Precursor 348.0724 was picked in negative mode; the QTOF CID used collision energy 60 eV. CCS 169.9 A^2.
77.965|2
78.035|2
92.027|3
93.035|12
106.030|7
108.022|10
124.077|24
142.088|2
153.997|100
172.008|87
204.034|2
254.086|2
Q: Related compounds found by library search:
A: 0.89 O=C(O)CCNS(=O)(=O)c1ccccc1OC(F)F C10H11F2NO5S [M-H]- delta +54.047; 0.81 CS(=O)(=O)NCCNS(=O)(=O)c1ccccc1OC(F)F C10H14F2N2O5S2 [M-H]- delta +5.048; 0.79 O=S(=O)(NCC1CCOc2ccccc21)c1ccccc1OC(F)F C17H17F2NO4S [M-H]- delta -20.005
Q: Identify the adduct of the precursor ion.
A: [M-H]-
Q: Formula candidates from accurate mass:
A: C11H20N5O2PS2 (+0.2 ppm), C14H17F2NO5S (+0.4 ppm), C9H21ClFN5O2S2 (-3.6 ppm), C10H16F4N3O4P (-5.1 ppm); 99 CHNOPSFCl formulas within 10 ppm
Q: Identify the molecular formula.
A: C14H17F2NO5S
Q: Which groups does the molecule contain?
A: carboxylic acid, sulfonamide, benzene ring
Q: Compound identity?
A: rac-(1R,3S)-3-[2-(difluoromethoxy)benzenesulfonamido]cyclohexane-1-carboxylic acid
Q: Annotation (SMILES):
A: O=C(O)C1CCCC(NS(=O)(=O)c2ccccc2OC(F)F)C1
